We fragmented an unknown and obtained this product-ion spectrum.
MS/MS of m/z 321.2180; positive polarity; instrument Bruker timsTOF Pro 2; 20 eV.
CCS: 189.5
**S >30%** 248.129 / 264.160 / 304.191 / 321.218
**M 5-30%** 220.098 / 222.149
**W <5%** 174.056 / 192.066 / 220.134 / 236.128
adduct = [M+H]+
fragments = 304.191 C18H26NO3+, 264.160 C15H22NO3+, 248.129 C14H18NO3+, 222.149 C13H20NO2+, 220.098 C12H14NO3+
formula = C18H28N2O3
groups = amide, primary amine, benzene ring
smiles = CCOc1cc2c(cc1OCC)CN(C(=O)CC(C)(C)N)CC2
name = 3-amino-1-(6,7-diethoxy-1,2,3,4-tetrahydroisoquinolin-2-yl)-3-methylbutan-1-one
